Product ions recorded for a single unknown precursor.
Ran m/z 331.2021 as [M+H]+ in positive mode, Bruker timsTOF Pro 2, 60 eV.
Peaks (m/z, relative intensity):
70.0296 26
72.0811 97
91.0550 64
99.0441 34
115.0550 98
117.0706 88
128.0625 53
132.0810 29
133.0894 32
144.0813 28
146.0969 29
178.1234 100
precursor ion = C19H27N2O3+
fragments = 178.1234 C11H16NO+, 117.0706 C9H9+, 115.0550 C9H7+, 91.0550 C7H7+, 72.0811 C4H10N+
formula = C19H26N2O3
rdbe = 8
name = 2-methyl-4-[1-(oxolan-3-yl)azetidine-3-carbonyl]-2-phenylmorpholine
smiles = C1COCC1N1CC(C(=O)N2CCOC(C)(c3ccccc3)C2)C1
